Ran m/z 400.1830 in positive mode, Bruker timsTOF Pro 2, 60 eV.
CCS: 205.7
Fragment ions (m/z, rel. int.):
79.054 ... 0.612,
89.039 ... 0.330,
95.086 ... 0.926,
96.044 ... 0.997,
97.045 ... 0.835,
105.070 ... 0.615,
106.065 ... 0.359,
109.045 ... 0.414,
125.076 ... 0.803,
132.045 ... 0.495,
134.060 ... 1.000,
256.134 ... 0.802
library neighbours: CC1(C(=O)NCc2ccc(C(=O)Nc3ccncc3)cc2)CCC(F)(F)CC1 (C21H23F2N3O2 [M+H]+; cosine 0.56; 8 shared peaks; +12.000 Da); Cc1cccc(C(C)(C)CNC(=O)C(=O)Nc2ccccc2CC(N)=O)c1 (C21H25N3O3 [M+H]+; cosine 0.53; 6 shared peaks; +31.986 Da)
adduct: [M+H]+
formula: C22H23F2N3O2
fragments: 256.134 C16H18NO2+; 134.060 C8H8NO+; 125.076 C8H10F+; 105.070 C8H9+; 97.045 C6H6F+; 96.044 C5H6NO+; 95.086 C7H11+; 79.054 C6H7+
name: 1,1-difluoro-N-({4-[(pyridin-4-yl)carbamoyl]phenyl}methyl)spiro[2.5]octane-5-carboxamide
smiles: O=C(Nc1ccncc1)c1ccc(CNC(=O)C2CCCC3(C2)CC3(F)F)cc1
